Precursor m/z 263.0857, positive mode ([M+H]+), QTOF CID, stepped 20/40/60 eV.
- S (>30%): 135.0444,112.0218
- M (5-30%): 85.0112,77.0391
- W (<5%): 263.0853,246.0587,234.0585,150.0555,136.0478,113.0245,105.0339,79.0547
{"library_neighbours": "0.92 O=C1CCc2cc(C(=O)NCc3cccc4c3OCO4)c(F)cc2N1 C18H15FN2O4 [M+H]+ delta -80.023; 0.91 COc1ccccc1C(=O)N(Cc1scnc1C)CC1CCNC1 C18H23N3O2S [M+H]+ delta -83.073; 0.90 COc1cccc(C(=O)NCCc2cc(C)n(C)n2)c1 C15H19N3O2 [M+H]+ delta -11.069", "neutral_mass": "262.0776", "formula": "C13H14N2O2S", "smiles": "Cc1ncsc1CNCc1cccc2c1OCO2", "name": "[(1,3-dioxaindan-4-yl)methyl][(4-methyl-1,3-thiazol-5-yl)methyl]amine"}
